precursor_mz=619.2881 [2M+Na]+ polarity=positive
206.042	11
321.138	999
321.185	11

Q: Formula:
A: C15H20F2N2O2
Q: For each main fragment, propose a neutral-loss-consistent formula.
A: 321.138 C15H20F2N2NaO2+
Q: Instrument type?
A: Bruker timsTOF Pro 2
Q: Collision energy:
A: stepped 20/40/60 eV
Q: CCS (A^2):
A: 232.5
